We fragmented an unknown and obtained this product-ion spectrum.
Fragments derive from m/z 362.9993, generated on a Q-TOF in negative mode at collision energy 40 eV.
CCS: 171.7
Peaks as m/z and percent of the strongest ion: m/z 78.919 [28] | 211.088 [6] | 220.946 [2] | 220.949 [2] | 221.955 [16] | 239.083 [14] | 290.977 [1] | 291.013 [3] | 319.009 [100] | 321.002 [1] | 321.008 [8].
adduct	[M-H]-
neutral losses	CO2 (carbon dioxide) to 319.009
diagnostic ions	78.919 = bromide
formula	C15H13BrN2O4
groups	carboxylic acid; amide; benzene ring; pyridine; pyrrolidine; aryl bromide
name	(2R)-1-(6-bromo-4-oxo-1,4-dihydroquinoline-2-carbonyl)pyrrolidine-2-carboxylic acid
smiles	O=C(O)C1CCCN1C(=O)c1cc(=O)c2cc(Br)ccc2[nH]1
